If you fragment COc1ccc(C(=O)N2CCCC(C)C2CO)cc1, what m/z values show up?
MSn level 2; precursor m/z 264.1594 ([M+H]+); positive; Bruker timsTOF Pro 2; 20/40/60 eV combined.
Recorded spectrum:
77.0392|0.15
92.0262|0.10
107.0499|0.09
112.1126|0.06
135.0449|1.00
264.1602|0.13
CCS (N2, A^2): 158.8
